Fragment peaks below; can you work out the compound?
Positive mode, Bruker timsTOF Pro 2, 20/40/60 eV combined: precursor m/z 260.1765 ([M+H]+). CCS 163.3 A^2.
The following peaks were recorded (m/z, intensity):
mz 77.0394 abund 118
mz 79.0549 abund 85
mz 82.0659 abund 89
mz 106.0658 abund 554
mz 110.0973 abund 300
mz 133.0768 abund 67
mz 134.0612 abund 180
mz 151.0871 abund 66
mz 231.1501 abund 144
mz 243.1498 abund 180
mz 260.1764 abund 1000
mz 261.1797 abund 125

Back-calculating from [M+H]+, 260.1765 - 1.0073 yields a neutral mass of 259.1692 Da.
With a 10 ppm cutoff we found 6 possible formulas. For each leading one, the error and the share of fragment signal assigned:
C12H22FN3O2 -1.5 ppm, 42%
C15H21N3O +2.9 ppm, 93%
C8H18FN9 +8.9 ppm, 80%
m/z 134.0612 fits C15H21N3O (as C8H8NO+) and rules out C8H18FN9.
Since C15H21N3O explains more fragment intensity than any rival, it was chosen (+2.9 ppm, RDBE 7).
Fragment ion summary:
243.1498 C15H19N2O+, loss of ammonia (H3N)
231.1501 C14H19N2O+, loss of CH3N
134.0612 C8H8NO+, loss of C7H14N2
110.0973 C7H12N+, loss of C8H10N2O
106.0658 C7H8N+, loss of C8H14N2O
82.0659 C5H8N+, loss of C10H14N2O
77.0394 C6H5+, loss of C9H17N3O
Give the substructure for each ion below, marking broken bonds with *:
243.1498 *CCC(NC(=O)c1ncc(C)cc1C)C1(*)CCC1
231.1501 *CC(NC(=O)c1ncc(C)cc1C)C1(*)CCC1
134.0612 *C(=O)c1ncc(C)cc1C
110.0973 *C1CCNC12CCC2
Formula C15H21N3O - structure Cc1cnc(C(=O)NC2CCNC23CCC3)c(C)c1.
